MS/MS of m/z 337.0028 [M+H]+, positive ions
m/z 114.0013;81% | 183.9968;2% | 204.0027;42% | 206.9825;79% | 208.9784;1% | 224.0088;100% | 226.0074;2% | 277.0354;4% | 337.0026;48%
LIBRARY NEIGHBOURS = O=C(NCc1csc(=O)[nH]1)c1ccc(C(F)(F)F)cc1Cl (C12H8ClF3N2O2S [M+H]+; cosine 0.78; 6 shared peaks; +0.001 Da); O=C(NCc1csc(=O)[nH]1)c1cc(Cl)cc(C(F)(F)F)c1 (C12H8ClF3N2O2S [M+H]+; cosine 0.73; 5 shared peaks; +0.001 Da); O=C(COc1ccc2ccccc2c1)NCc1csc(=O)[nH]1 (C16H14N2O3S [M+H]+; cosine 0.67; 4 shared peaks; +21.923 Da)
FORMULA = C12H8ClF3N2O2S
FRAGMENTS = 224.0088 C8H6ClF3NO+, 204.0027 C8H5ClF2NO+, 114.0013 C4H4NOS+
SMILES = O=C(NCc1csc(=O)[nH]1)c1ccc(Cl)cc1C(F)(F)F
INSTRUMENT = Bruker timsTOF Pro 2
COLLISION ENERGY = 20 eV
CCS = 169.2
